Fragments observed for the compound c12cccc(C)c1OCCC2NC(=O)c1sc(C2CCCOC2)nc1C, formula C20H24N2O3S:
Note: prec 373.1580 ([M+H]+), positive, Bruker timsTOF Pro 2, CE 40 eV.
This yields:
71.050 8
140.017 13
147.081 10
155.028 10
157.044 42
197.075 6
209.075 36
227.086 100
Collision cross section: 197.6
